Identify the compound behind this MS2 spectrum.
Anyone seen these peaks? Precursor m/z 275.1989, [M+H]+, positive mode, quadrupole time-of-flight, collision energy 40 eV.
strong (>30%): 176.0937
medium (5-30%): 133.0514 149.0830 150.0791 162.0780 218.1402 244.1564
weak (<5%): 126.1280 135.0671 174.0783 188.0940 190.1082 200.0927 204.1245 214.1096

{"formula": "C14H22N6", "name": "4-methyl-1-{1-methyl-1H-pyrazolo[3,4-d]pyrimidin-4-yl}-2-(propan-2-yl)piperazine", "smiles": "CC(C)C1CN(C)CCN1c1ncnc2c1cnn2C"}
